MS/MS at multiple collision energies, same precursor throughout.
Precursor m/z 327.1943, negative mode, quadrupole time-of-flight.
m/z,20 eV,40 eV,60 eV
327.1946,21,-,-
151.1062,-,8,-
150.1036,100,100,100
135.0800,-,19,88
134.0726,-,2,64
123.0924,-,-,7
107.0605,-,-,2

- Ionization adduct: [M-H]-
- Elemental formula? C17H24N6O
- Any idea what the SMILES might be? CN(C)c1ncccc1CNC(=O)Nc1cnc(C(C)(C)C)nc1
